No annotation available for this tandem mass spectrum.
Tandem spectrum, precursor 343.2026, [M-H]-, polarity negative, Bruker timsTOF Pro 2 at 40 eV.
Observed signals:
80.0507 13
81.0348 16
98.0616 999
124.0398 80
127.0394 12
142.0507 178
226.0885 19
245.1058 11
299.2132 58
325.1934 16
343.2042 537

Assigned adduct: [M-H]-. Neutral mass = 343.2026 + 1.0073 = 344.2099 Da.
25 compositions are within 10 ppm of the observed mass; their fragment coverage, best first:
C20H28N2O3 -0.3 ppm, 100%
C17H29FN2O4 -3.7 ppm, 99%
C13H25FN8O2 +4.1 ppm, 99%
C14H29N6O2P +2.7 ppm, 98%
Coverage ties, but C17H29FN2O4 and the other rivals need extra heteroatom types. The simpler C20H28N2O3 is right (-0.3 ppm; RDBE 8).
Taking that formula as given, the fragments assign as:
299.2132 C19H27N2O-, loss of carbon dioxide (CO2)
142.0507 C6H8NO3-, loss of C14H19N
124.0398 C6H6NO2-, loss of C14H21NO
98.0616 C5H8NO-, loss of C15H19NO2
The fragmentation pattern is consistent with CC1CCCCN1Cc1ccccc1CNC(=O)C1CC(C(=O)O)C1, formula C20H28N2O3.
